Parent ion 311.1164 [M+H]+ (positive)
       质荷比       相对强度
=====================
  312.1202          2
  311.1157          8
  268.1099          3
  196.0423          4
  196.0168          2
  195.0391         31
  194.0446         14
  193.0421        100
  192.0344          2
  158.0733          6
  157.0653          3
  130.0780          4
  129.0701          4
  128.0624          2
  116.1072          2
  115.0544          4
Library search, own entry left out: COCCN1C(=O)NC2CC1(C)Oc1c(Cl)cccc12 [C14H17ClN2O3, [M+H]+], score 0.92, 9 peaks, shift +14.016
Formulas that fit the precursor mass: C11H20F2N4S2 (-2.0 ppm), C15H19ClN2O3 (+2.3 ppm), C13H16ClFN6 (-5.7 ppm), C15H19ClF4 (-6.5 ppm), C10H17ClF2N6O (-9.4 ppm); 45 CHNOPSFCl formulas within 10 ppm
Which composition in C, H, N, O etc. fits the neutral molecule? C15H19ClN2O3
Product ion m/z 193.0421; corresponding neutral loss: C4H10N2O2
Which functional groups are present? alcohol; urea; benzene ring; aryl chloride
Inferred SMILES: Cc1cc2c(cc1Cl)C1CC(C)(O2)N(CCCO)C(=O)N1
Identity: 4-chloro-10-(3-hydroxypropyl)-5,9-dimethyl-8-oxa-10,12-diazatricyclo[7.3.1.0,2,7]trideca-2(7),3,5-trien-11-one
Instrument: Bruker timsTOF Pro 2
CE: 20/40/60 eV combined
Collision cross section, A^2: 170.5
